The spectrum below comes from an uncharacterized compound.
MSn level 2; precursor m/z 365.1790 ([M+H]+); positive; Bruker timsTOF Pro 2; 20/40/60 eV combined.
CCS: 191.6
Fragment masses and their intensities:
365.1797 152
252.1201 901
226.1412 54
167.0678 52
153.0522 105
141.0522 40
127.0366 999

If [M+H]+ is correct, the neutral compound is 365.1790 - 1.0073 = 364.1717 Da.
Note: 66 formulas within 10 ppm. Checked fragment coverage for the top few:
C11H22F2N10S -0.1 ppm, 100%
C13H20N10O3 -0.7 ppm, 100%
C15H23F3N4O3 -1.4 ppm, 100%
C18H22F2N4O2 +1.8 ppm, 100%
C13H23ClF2N8 +4.1 ppm, 100%
Although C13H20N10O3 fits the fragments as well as C18H22F2N4O2 does, the formula is C18H22F2N4O2 (+1.8 ppm, RDBE 9).
The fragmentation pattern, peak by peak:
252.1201 C14H16F2NO+, loss of C4H7N3O
226.1412 C13H18F2N+, loss of C5H5N3O2
167.0678 C10H9F2+, loss of C8H14N4O2
153.0522 C9H7F2+, loss of C9H16N4O2
141.0522 C8H7F2+, loss of C10H16N4O2
127.0366 C7H5F2+, loss of C11H18N4O2
Identified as Cc1nc(CNC(=O)N2CCC(CCc3ccc(F)cc3F)CC2)no1 (molecular formula C18H22F2N4O2).
